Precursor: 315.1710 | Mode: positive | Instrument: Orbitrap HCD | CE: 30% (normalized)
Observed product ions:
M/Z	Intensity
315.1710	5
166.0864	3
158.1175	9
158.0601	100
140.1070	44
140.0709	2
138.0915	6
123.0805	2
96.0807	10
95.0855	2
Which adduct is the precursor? [M+H]+
Neutral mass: 314.1630
Single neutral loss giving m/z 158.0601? C8H15NO2
Predicted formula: C18H22N2O3
Predicted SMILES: Cc1[nH]c2ccccc2c1C(=O)N1CCCC(CCC(=O)O)C1
